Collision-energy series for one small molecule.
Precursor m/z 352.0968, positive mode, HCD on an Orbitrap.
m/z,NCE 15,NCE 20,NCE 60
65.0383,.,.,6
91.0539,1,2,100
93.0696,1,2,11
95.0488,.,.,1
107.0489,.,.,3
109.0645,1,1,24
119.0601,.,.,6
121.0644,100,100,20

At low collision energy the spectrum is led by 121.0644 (C8H9O+); at high energy, 91.0539 (C7H7+) takes over.
Question: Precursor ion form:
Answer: [M+H]+
Question: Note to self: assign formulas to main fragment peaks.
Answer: 121.0644 C8H9O+, 109.0645 C7H9O+, 93.0696 C7H9+, 91.0539 C7H7+
Question: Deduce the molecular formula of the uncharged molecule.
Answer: C15H17N3O5S
Question: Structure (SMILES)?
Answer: C1CC1N(Cc1ccccc1OC)S(=O)(=O)c1[nH]ncc1C(=O)O
